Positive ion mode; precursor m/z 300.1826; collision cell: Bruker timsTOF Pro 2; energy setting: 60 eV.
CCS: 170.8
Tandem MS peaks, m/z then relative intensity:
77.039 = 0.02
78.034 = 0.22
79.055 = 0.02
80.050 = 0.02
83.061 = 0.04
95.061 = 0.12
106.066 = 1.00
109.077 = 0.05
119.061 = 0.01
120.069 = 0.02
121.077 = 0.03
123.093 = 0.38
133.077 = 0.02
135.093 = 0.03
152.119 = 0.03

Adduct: [M+H]+
Neutral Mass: 299.1746
Precursor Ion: C16H22N5O+
Fragments: 152.119 C8H14N3+; 123.093 C7H11N2+; 121.077 C7H9N2+; 109.077 C6H9N2+; 106.066 C7H8N+; 95.061 C5H7N2+; 83.061 C4H7N2+; 78.034 C5H4N+
Formula: C16H21N5O
Rdbe: 9
Groups: urea; pyridine; pyrrolidine; imidazole
Smiles: CC(NC(=O)N1CCC(c2nccn2C)C1)c1ccccn1
